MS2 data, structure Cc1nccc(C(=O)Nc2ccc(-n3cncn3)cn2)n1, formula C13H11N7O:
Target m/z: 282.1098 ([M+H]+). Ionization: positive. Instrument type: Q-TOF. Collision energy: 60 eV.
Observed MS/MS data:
major: 91.0298 [C5H3N2+] 118.0407 [C6H4N3+] 188.0574 [C8H6N5O+] 134.0355 [C6H4N3O+] 107.0244 [C5H3N2O+] 119.0243 [C6H3N2O+] 133.0401 105.0451 [C6H5N2+]
moderate: 95.0608 [C5H7N2+] 145.0526 [C7H5N4+] 93.0452 [C5H5N2+] 146.0364 78.0353 [C5H4N+] 161.0478 106.0410 [C5H4N3+] 106.0293 [C6H4NO+] 79.0305 [C4H3N2+] 92.0142 [C5H2NO+] 76.0189 [C5H2N+] 90.0341
CCS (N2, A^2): 175.8
